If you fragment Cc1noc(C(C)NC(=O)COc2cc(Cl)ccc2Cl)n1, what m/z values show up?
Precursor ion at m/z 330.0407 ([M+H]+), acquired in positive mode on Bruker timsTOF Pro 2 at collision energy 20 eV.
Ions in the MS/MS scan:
ms2 = {85.0395: 0.042, 111.0559: 0.370, 128.0817: 0.027, 140.0823: 0.241, 168.0770: 0.035, 174.9713: 0.203, 218.0135: 0.175, 227.9984: 0.024, 246.0087: 1.000, 259.0038: 0.021, 312.0293: 0.031, 330.0410: 0.436}
Collision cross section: 173.7
